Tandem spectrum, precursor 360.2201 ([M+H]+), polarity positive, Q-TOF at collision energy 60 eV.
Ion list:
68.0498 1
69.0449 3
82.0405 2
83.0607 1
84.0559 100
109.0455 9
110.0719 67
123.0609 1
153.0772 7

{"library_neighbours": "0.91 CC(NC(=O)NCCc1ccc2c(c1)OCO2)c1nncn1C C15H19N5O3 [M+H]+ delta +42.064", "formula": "C19H26FN5O", "fragments": "153.0772 C6H9N4O+, 109.0455 C7H6F+, 84.0559 C3H6N3+", "diagnostic_ions": "109.0455 = fluorobenzyl", "smiles": "CC(NC(=O)NCC1(c2cccc(F)c2)CCCCC1)c1nncn1C"}
